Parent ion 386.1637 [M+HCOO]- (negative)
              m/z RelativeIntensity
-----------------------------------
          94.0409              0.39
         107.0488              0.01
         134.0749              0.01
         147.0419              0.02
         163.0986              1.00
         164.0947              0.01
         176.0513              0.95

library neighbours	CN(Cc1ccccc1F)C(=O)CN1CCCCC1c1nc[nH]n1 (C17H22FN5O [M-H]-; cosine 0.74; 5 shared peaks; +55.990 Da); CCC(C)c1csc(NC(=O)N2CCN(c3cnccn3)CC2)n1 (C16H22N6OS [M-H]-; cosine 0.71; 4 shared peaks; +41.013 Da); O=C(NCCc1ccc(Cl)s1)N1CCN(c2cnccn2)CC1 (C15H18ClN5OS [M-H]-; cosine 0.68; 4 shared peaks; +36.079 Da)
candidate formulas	C18H20FN5O (+0.9 ppm), C14H25F2NO6 (+1.5 ppm), C10H27N7O2S2 (-3.7 ppm); 37 CHNOPSFCl formulas within 10 ppm
formula	C18H20FN5O
fragments	176.0513 C10H7FNO-, 163.0986 C8H11N4-, 94.0409 C4H4N3-
name	N-[(1R,2S)-2-(4-fluorophenyl)cyclopropyl]-4-(pyrazin-2-yl)piperazine-1-carboxamide
smiles	O=C(NC1CC1c1ccc(F)cc1)N1CCN(c2cnccn2)CC1
instrument	Bruker timsTOF Pro 2
collision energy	40 eV
ccs	198.9
